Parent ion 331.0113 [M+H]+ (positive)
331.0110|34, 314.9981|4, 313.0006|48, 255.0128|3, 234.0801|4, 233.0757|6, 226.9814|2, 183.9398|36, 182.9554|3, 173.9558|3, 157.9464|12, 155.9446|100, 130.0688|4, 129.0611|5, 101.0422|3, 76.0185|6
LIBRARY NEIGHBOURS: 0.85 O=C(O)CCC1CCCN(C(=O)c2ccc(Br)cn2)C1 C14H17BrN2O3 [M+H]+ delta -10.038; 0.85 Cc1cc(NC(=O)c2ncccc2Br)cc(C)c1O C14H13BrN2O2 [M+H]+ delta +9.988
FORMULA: C12H15BrN2O2S
FRAGMENTS: 313.0006 C12H14BrN2OS+, 233.0757 C12H13N2OS+, 183.9398 C6H3BrNO+, 182.9554 C6H4BrN2+, 155.9446 C5H3BrN+, 130.0688 C6H12NS+, 129.0611 C6H11NS+, 76.0185 C5H2N+
RDBE: 6
SMILES: C1C(C)CS(=O)CCN1C(=O)c1ncccc1Br
NAME: 4-(3-bromopyridine-2-carbonyl)-6-methyl-1lambda4,4-thiazepan-1-one
INSTRUMENT: Bruker timsTOF Pro 2
COLLISION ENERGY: stepped 20/40/60 eV
CCS: 158.1
